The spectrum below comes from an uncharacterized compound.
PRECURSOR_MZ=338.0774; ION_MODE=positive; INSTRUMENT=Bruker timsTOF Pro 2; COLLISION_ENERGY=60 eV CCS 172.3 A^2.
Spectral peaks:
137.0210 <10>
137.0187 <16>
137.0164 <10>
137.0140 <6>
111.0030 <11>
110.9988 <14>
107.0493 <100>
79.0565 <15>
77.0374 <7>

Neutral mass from [M+H]+: 338.0774 - 1.0073 = 337.0701 Da.
Of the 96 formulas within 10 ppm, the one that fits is C15H13F2N3O2S (+1.4 ppm, RDBE 10).
Explained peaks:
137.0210 C8H3F2+, loss of C7H11N3O2S
137.0164 C6H5N2S+, loss of C9H9F2NO2
107.0493 C7H7O+, loss of C8H7F2N3OS; hydroxybenzyl
77.0374 C6H5+, loss of C9H9F2N3O2S; phenyl
The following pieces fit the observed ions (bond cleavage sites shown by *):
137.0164 *Cc1cn2ccsc2n1
107.0493 *Cc1ccc(O*)cc1
77.0374 *c1ccc(*)cc1
Record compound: N-{[4-(difluoromethoxy)phenyl]methyl}-2-{imidazo[2,1-b][1,3]thiazol-6-yl}acetamide [C15H13F2N3O2S] O=C(Cc1cn2ccsc2n1)NCc1ccc(OC(F)F)cc1
